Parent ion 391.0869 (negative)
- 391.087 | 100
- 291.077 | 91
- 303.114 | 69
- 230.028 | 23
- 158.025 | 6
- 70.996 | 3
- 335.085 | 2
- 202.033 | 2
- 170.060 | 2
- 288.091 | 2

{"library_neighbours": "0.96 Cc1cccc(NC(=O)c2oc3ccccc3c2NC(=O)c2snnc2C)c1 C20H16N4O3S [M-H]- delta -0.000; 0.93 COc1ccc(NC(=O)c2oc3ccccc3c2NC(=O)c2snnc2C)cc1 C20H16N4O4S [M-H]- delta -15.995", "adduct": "[M-H]-", "candidate_formulas": "C16H21FO8S (+0.2 ppm), C20H16N4O3S (-0.3 ppm), C14H14FN8O3P (+8.0 ppm), C16H22Cl2N2O5 (+9.2 ppm); 190 CHNOPSFCl formulas within 10 ppm", "formula": "C20H16N4O3S", "fragments": "291.077 C17H11N2O3-, 158.025 C9H4NO2-", "smiles": "Cc1ccc(NC(=O)c2oc3ccccc3c2NC(=O)c2snnc2C)cc1", "instrument": "Bruker timsTOF Pro 2", "collision_energy": "20 eV", "ccs": "194.3"}
